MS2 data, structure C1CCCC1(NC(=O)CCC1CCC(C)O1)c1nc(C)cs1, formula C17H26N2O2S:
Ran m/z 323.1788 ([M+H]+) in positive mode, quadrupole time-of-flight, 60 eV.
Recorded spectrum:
<peaks>
166.0691 -- 86.3 <C9H12NS+>
164.0532 -- 20.9 <C9H10NS+>
138.0375 -- 25.9 <C7H8NS+>
137.0301 -- 23.6 <C7H7NS+>
112.0220 -- 38.1 <C5H6NS+>
100.0219 -- 100.0 <C4H6NS+>
81.0702 -- 27.8 <C6H9+>
67.0547 -- 19.8 <C5H7+>
</peaks>
CCS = 174.1
